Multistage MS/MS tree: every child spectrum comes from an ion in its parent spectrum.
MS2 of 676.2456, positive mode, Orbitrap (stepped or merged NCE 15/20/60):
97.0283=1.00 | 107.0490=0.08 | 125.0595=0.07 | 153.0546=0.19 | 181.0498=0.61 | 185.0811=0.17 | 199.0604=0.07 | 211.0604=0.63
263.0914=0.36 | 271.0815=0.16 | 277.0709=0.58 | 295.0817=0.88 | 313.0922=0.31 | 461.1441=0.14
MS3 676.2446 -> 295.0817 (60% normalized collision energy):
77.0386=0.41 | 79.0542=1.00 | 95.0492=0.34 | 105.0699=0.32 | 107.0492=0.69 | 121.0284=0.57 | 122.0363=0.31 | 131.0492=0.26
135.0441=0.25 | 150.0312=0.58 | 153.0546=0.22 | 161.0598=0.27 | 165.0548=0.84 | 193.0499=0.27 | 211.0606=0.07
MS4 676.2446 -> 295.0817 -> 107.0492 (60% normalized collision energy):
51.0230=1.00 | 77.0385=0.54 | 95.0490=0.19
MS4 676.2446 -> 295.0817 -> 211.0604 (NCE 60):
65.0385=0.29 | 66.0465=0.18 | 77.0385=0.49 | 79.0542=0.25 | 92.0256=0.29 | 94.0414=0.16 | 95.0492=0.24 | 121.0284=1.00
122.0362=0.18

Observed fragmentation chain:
C29H42NO17+ -(C15H27NO10)-> C14H15O7+ -(C7H8O6)-> C7H7O+
C29H42NO17+ -(C15H27NO10)-> C14H15O7+ -(C4H4O2)-> C10H11O5+
1. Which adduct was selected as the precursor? [M+NH4]+
2. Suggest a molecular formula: C29H38O17
3. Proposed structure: O(C)c1cc(CO)cc(OC)c1OC1OC(COC2OCC(O)(COC(=O)c3cc(OC)c(O)c(OC)c3)C2O)C(O)C(O)C1O
